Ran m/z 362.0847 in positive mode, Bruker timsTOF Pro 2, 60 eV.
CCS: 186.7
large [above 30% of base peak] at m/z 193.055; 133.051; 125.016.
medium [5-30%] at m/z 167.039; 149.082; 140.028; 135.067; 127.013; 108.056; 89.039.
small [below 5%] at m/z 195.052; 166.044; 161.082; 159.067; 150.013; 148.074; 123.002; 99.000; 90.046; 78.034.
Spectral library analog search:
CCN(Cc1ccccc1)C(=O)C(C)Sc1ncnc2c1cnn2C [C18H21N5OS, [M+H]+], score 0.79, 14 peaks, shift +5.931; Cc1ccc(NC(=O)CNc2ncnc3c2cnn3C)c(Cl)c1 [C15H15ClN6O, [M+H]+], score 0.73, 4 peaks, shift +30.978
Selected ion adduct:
[M+H]+
Neutral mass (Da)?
361.0764
Elemental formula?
C16H16ClN5OS
Fragment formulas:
193.055 C8H9N4S+, 167.039 C6H7N4S+, 135.067 C6H7N4+, 133.051 C6H5N4+, 125.016 C7H6Cl+
Any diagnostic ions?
125.016 = chlorobenzyl
Identify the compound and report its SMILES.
CC(Sc1ncnc2c1cnn2C)C(=O)NCc1ccc(Cl)cc1
